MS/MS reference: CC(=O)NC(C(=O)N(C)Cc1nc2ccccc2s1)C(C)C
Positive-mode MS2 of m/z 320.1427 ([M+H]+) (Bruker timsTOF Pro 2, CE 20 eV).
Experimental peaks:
179.0646; 100% C9H11N2S+ | 136.0221; 19% C7H6NS+ | 114.0919; 16% C6H12NO+ | 142.0869; 6% C7H12NO2+ | 320.1435; 3% C16H22N3O2S+ | 148.0223; 2% C8H6NS+
Collision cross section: 171.0
